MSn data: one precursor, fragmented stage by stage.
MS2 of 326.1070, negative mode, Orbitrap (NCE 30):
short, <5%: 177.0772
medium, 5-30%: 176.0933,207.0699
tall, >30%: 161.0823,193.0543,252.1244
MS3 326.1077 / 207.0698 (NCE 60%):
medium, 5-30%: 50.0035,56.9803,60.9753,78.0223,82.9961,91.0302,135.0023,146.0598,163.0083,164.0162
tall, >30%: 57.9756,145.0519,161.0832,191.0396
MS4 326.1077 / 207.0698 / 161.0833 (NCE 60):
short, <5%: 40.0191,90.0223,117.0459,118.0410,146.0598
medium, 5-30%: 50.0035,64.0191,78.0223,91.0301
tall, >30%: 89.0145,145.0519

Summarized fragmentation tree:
C16H16N5OS-, minus C7H5NO gives C9H11N4S-, minus CH2S gives C8H9N4-
{"adduct": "[M-H]-", "formula": "C16H17N5OS", "smiles": "CC(C)c1nnc2ccc(SCC(=O)Nc3ccccc3)nn12"}
